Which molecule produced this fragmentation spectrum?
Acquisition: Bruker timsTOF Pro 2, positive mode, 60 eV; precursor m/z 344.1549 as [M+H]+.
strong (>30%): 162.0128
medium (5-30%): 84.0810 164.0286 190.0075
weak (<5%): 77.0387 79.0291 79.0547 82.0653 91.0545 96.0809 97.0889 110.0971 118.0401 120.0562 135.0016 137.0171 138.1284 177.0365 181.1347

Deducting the [M+H]+ adduct from the precursor gives 344.1549 - 1.0073 = 343.1476 Da.
Formula: C17H21N5OS, +2.7 ppm, RDBE 10 (one of 50 candidates at 10 ppm).
Explained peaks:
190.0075 C8H4N3OS+, loss of C9H18N2
164.0286 C7H6N3S+, loss of C10H16N2O
162.0128 C7H4N3S+, loss of C10H18N2O
84.0810 C5H10N+, loss of C12H12N4OS
79.0547 C6H7+, loss of C11H15N5OS
These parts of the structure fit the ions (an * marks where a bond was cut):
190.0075 *C(=O)c1cnc(-c2ncccn2)s1
164.0286 *c1cnc(-c2ncccn2)s1
162.0128 *c1cnc(-c2ncccn2)s1
84.0810 *C1CCCN1C
Hit: 1-methyl-1'-[2-(pyrimidin-2-yl)-1,3-thiazole-5-carbonyl]-2,2'-bipyrrolidine, C17H21N5OS, CN1CCCC1C1CCCN1C(=O)c1cnc(-c2ncccn2)s1
